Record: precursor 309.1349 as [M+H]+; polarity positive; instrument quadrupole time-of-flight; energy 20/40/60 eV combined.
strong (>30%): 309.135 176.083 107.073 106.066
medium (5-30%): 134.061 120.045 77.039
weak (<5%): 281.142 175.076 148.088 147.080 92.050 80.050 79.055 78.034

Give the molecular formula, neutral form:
C17H16N4O2
Functional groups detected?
ester, benzene ring, pyridine
Molecular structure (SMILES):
c1(-c2ccc(OC(=O)c3ccc(C)nc3C)cc2)ncn(C)n1
